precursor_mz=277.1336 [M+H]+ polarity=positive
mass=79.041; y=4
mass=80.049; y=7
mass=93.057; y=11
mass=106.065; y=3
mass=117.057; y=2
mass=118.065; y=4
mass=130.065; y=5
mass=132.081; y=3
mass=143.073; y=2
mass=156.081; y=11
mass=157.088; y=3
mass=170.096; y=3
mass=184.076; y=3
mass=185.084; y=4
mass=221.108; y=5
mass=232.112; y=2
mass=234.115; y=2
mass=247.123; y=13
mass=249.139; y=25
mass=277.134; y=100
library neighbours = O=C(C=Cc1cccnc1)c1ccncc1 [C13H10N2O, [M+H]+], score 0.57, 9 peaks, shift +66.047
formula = C18H16N2O
fragments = 249.139 C17H17N2+, 247.123 C17H15N2+, 156.081 C11H10N+
neutral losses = CO (carbon monoxide) to 249.139, CH2O (formaldehyde) to 247.123
smiles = O=C1C(=Cc2ccncc2)CCCC1=Cc1ccncc1
name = SC66
instrument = Orbitrap ID-X
collision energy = merged NCE 20/45/60
